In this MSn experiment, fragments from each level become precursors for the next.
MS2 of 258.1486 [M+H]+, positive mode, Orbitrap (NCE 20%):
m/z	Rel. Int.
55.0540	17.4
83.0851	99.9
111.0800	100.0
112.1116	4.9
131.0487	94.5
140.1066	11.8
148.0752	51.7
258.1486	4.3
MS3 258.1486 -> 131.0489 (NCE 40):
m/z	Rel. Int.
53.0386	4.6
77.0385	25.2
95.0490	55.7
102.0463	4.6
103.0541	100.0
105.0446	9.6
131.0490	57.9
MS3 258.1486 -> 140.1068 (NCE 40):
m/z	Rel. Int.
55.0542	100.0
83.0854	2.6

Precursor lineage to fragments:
C16H20NO2+ -(C7H13NO)-> C9H7O+
C16H20NO2+ -(C8H6O)-> C8H14NO+
{"formula": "C16H19NO2", "smiles": "CC1(C)CC(C(=O)NCc2coc3ccccc23)C1"}
